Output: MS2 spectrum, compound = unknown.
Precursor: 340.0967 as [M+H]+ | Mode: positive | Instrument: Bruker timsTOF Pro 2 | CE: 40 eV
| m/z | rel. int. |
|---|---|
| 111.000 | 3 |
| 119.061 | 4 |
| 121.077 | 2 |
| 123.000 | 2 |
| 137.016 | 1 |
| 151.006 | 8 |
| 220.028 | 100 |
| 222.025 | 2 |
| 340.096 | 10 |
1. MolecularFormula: C17H14ClN5O
2. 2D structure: Cc1nn(-c2cccc(Cl)c2)nc1C(=O)N1CCc2cnccc21
3. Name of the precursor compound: 2-(3-chlorophenyl)-4-methyl-5-{1H,2H,3H-pyrrolo[3,2-c]pyridine-1-carbonyl}-2H-1,2,3-triazole
